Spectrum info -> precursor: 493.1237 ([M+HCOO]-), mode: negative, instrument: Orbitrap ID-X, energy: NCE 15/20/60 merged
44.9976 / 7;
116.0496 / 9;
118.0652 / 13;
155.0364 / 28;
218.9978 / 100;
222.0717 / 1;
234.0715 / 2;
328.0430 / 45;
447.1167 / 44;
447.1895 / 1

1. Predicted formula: C25H21FN2O3S
2. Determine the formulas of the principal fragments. 447.1167 C25H20FN2O3S-
3. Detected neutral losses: CH2O2 (formic acid from the adduct) to 447.1167
4. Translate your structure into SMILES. O=C(CS(=O)(=O)c1cn(Cc2ccc(F)cc2)c2ccccc12)N1CCc2ccccc21
